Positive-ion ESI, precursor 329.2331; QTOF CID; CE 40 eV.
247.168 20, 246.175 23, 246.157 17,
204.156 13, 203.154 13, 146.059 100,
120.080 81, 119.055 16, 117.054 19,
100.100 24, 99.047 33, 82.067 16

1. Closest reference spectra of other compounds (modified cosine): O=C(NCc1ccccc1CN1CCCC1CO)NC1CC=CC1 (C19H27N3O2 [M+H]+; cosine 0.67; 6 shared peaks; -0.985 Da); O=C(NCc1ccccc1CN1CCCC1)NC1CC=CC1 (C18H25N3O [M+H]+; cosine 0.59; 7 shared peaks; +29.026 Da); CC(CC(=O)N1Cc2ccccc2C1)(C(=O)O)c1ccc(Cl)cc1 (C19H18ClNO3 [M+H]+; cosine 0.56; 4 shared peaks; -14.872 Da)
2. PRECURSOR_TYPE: [M+H]+
3. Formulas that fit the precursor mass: C19H28N4O (-1.5 ppm), C11H30ClFN8 (-2.4 ppm), C18H32O5 (+2.6 ppm), C18H33ClN2O (-7.1 ppm); 14 CHNOPSFCl formulas within 10 ppm
4. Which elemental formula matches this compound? C19H28N4O
5. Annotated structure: CN1CCN(Cc2ccccc2CNC(=O)NC2CC=CC2)CC1
